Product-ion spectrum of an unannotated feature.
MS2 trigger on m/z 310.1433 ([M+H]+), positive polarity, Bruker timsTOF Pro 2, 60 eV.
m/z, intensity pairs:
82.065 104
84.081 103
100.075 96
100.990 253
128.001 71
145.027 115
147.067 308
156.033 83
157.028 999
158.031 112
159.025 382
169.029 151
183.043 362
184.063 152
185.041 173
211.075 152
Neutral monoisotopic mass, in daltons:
309.1356
What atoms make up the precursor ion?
C14H21ClN5O+
For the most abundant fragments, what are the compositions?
211.075 C9H12ClN4+; 184.063 C8H11ClN3+; 183.043 C7H8ClN4+; 169.029 C6H6ClN4+; 157.028 C5H6ClN4+; 147.067 C7H7N4+; 145.027 C4H6ClN4+; 82.065 C5H8N+
Composition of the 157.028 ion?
C5H6ClN4+
What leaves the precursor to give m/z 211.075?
C5H9NO
Indicative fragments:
84.081 = tetrahydropyridinium (piperidine type)
From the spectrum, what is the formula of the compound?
C14H20ClN5O
Compute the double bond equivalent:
7
Notes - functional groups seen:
lactam, aniline nitrogen, piperidine, pyrimidine, aryl chloride
Structure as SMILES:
Nc1ncnc(N2CCCC(N3CCCCC3=O)C2)c1Cl
Identity:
1'-(6-amino-5-chloropyrimidin-4-yl)-[1,3'-bipiperidin]-2-one
